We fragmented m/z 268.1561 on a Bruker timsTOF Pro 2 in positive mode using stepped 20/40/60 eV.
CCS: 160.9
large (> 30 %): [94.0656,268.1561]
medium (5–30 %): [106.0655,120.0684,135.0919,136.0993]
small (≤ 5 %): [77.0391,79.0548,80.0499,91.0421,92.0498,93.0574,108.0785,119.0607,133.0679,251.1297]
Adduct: [M+H]+
Label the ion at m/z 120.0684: C7H8N2+
To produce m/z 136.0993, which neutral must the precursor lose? C7H6N3
Peaks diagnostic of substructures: 77.0391 = phenyl
What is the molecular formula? C15H17N5
Unsaturation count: 10
Functional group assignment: aniline nitrogen; benzene ring; pyridine; imidazole
Assigned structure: CN(C)c1cccc(CNc2nc3ccccc3[nH]2)n1
